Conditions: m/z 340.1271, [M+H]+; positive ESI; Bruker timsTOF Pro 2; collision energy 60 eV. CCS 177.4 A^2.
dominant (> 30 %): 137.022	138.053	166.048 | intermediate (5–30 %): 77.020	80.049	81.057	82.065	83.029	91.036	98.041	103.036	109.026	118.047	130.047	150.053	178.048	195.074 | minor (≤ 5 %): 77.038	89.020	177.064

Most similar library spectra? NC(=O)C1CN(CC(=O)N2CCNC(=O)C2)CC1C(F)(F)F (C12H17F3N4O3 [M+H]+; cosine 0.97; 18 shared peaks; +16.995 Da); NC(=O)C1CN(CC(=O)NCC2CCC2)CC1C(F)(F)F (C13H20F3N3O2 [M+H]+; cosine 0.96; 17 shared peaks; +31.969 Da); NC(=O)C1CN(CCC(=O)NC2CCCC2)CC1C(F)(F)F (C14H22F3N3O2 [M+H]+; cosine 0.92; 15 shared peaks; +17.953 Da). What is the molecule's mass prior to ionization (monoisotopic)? 339.1195. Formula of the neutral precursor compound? C16H16F3N3O2. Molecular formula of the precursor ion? C16H17F3N3O2+. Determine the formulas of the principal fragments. 166.048 C6H7F3NO+, 138.053 C5H7F3N+, 137.022 C5H4F3O+. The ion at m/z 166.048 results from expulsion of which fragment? C10H10N2O. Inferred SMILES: NC(=O)C1CN(Cc2cc(-c3ccccc3)on2)CC1C(F)(F)F. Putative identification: (3S,4S)-1-[(5-phenyl-1,2-oxazol-3-yl)methyl]-4-(trifluoromethyl)pyrrolidine-3-carboxamide.
